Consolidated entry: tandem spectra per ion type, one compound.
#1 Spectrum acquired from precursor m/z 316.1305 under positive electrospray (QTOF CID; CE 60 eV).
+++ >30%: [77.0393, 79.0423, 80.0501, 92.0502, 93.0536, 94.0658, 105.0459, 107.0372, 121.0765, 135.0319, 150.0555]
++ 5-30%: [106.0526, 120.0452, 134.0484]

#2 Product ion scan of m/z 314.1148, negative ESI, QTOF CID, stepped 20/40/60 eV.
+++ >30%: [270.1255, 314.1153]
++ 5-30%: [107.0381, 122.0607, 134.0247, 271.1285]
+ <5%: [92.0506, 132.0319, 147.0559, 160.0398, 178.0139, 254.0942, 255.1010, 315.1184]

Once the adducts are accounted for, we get 315.1232 from 316.1305 as [M+H]+; 315.1221 from 314.1148 as [M-H]-.
{"formula": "C16H17N3O4", "fragments": "from the [M+H]+ precursor, 150.0555 C8H8NO2+; 121.0765 C7H9N2+; 107.0372 C6H5NO+; 94.0658 C6H8N+; 80.0501 C5H6N+", "smiles": "O=C(Nc1ccc(C(=O)O)c(OC)c1)C1CC1c1cnn(C)c1"}
